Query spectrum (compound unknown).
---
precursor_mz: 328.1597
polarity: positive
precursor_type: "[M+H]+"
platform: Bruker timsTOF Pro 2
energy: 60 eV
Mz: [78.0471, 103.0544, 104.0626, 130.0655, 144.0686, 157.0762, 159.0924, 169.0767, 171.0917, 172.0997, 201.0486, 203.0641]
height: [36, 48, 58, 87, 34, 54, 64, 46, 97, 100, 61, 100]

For [M+H]+ the neutral molecule weighs 328.1597 - 1.0073 = 327.1524.
35 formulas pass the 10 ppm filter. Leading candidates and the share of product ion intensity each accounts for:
C14H22FN5OS -1.5 ppm, 86%
C17H21N5S +2.0 ppm, 100%
C15H23FN3O2P +3.8 ppm, 94%
C19H22ClN3 +6.7 ppm, 79%
C19H19F2N3 -7.0 ppm, 79%
Most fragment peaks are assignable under C17H21N5S, so it is kept (+2.0 ppm, RDBE 10).
MS2 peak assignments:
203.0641 C11H11N2S+, loss of C6H11N3
201.0486 C11H9N2S+, loss of C6H13N3
172.0997 C11H12N2+, loss of C6H10N3S
171.0917 C11H11N2+, loss of C6H11N3S
169.0767 C11H9N2+, loss of C6H13N3S
159.0924 C10H11N2+, loss of C7H11N3S
157.0762 C10H9N2+, loss of C7H13N3S
104.0626 C8H8+, loss of C9H14N5S
103.0544 C8H7+, loss of C9H15N5S
Fragments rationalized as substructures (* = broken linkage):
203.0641 *SCc1ccc(-n2ccnc2)cc1C
201.0486 *SCc1ccc(-n2ccnc2)cc1C
172.0997 *Cc1ccc(-n2ccnc2)cc1C
171.0917 *Cc1ccc(-n2ccnc2)cc1C
So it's Cc1cc(-n2ccnc2)ccc1CSc1nnc(C)n1C(C)C, which fits C17H21N5S.
